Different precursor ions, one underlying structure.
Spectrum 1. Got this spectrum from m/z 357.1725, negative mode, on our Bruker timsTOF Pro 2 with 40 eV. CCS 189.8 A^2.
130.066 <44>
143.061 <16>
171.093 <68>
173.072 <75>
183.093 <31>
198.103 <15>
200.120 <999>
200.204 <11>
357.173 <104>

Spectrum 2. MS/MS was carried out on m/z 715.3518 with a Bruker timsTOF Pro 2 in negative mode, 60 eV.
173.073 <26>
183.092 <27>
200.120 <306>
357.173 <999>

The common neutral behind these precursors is 358.1798 from 357.1725 as [M-H]-, 358.1795 from 715.3518 as [2M-H]-.
1. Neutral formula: C22H22N4O
2. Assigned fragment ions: from the [2M-H]- precursor, 357.173 C22H21N4O-; 200.120 C12H14N3-
3. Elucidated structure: Cc1ccc2cc(C(=O)N3CCC(c4nc5ccccc5[nH]4)CC3)[nH]c2c1
